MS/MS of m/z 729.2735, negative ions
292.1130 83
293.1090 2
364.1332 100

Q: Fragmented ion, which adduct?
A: [2M-H]-
Q: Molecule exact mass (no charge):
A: 365.1409
Q: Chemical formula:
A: C17H23N3O4S
Q: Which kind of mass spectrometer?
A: Bruker timsTOF Pro 2
Q: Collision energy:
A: 20/40 eV combined
Q: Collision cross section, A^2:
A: 275.0
